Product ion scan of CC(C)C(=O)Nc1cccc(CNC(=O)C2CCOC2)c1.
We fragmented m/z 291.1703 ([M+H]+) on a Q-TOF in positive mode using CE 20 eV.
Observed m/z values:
S (> 30 %): 176.108
M (5–30 %): 193.134, 221.129, 291.171
W (≤ 5 %): 106.065
